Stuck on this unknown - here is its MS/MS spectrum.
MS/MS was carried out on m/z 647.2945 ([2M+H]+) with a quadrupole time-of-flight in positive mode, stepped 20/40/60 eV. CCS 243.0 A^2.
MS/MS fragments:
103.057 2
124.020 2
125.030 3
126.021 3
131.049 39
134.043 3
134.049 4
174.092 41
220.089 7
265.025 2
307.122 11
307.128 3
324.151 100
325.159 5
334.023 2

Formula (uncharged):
C19H18FN3O
Deduced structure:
N#Cc1cc(CN2CCNC(=O)CC2c2ccccc2)ccc1F
Name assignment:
2-fluoro-5-[(5-oxo-7-phenyl-1,4-diazepan-1-yl)methyl]benzonitrile
